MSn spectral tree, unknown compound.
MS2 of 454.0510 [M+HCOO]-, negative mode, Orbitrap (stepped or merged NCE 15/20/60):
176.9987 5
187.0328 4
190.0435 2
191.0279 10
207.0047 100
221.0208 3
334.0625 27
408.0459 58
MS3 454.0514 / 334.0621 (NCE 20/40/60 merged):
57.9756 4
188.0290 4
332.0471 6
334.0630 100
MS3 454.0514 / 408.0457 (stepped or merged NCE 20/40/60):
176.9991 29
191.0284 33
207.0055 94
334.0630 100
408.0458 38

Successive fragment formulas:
C19H15F3N3O3S2-, minus CH2O2 gives C18H13F3N3OS2-
Q: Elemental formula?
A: C18H14F3N3OS2
Q: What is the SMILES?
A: O=C(CSc1ncnc2sc3c(c12)CCC3)Nc1cccc(C(F)(F)F)c1
